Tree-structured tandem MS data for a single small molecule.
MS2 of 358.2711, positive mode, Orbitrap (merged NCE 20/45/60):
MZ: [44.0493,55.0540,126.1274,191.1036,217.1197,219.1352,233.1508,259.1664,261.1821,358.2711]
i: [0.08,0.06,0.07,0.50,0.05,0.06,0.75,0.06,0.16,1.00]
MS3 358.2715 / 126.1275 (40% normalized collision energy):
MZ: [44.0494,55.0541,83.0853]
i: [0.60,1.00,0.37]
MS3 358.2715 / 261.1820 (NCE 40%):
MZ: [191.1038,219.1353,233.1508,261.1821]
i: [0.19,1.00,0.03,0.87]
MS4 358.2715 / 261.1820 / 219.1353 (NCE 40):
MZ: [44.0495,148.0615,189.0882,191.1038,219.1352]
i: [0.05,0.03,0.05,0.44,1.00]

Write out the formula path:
C19H32N7+, minus C11H16N6 gives C8H16N+
C19H32N7+, minus C6H11N gives C13H21N6+, minus C3H6 gives C10H15N6+
Adduct	[M+H]+
Formula	C19H31N7
Smiles	c1nn(C)c2nc(N3CCN(C4CCCCC4)CC3)nc(NC(C)C)c12
Name	6-(4-CYCLOHEXYLPIPERAZIN-1-YL)-1-METHYL-N-(PROPAN-2-YL)-1H-PYRAZOLO[3,4-D]PYRIMIDIN-4-AMINE
